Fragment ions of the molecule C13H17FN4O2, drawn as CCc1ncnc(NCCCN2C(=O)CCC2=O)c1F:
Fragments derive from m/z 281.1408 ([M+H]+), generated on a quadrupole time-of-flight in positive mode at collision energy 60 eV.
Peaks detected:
84.0453 693
97.0116 152
100.0436 271
112.0403 307
112.0765 91
127.0552 999
140.0714 136
142.0782 366
Ion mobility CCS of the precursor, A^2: 164.9
